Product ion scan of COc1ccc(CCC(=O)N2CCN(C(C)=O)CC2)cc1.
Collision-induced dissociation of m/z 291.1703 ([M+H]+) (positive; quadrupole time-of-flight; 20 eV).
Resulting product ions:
30-100% at m/z 129.1028.
5-30% at m/z 121.0653 291.1702 87.0920.
0-5% at m/z 249.1602 86.0603.
